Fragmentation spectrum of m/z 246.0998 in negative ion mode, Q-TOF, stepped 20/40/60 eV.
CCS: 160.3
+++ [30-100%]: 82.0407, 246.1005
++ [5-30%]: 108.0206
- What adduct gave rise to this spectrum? [M-H]-
- What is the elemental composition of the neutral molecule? C11H13N5O2
- Can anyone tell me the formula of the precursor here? C11H12N5O2-
- Assign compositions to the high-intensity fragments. 108.0206 C4H2N3O-, 82.0407 C3H4N3-
- Deduced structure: COc1ncccc1CNC(=O)Nc1cn[nH]c1
- Compound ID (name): 1-[(2-methoxypyridin-3-yl)methyl]-3-(1H-pyrazol-4-yl)urea
